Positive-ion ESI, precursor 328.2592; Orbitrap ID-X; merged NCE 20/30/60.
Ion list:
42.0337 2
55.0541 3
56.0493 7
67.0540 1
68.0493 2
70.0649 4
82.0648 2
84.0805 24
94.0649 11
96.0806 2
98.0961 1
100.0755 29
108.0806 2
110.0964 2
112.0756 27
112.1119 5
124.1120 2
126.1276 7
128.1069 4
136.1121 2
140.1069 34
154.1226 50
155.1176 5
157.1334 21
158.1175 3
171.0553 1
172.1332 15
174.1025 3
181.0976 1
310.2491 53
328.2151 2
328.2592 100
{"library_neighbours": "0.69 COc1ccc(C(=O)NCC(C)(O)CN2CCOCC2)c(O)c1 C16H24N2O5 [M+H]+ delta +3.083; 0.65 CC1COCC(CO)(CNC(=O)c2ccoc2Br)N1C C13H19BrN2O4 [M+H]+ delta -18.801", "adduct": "[M+H]+", "candidate_formulas": "C17H33N3O3 (-0.8 ppm), C10H30FN9O2 (+3.9 ppm)", "formula": "C17H33N3O3", "smiles": "CC(C)N1CCC(C(=O)NCC(C)(O)CN2CCOCC2)CC1"}
